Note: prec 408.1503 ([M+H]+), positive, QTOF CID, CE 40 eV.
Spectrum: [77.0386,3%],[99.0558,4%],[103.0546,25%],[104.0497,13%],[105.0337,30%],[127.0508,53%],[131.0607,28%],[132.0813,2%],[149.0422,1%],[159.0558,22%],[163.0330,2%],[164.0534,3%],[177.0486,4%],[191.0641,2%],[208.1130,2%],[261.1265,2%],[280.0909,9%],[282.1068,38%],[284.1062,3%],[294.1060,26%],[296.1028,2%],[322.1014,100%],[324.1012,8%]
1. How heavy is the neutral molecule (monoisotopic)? 407.1416
2. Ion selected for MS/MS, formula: C21H22N5O2S+
3. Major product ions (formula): 322.1014 C18H16N3OS+; 282.1068 C16H16N3S+; 127.0508 C5H7N2O2+
4. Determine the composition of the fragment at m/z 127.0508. C5H7N2O2+
5. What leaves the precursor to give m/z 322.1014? C3H6N2O
6. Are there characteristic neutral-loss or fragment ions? 77.0386 = phenyl
7. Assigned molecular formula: C21H21N5O2S
8. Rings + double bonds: 14
9. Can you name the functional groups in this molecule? amide; urea; thioether; benzene ring
10. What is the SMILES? c1(C)ccc(-n2c(SCC(=O)N3CCNC3=O)nnc2-c2ccccc2)cc1C
11. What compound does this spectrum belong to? 1-(2-{[4-(3,4-dimethylphenyl)-5-phenyl-4H-1,2,4-triazol-3-yl]sulfanyl}acetyl)imidazolidin-2-one
